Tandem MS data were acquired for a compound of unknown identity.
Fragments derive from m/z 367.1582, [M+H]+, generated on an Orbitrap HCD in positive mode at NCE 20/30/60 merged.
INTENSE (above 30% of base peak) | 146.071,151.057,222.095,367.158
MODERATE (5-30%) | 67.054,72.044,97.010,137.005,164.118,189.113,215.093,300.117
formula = C20H22N4OS
groups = amide; pyridine; thiophene; pyrazole
smiles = O=C(NCCn1cc(-c2cccnc2)cn1)C1(c2cccs2)CCCC1
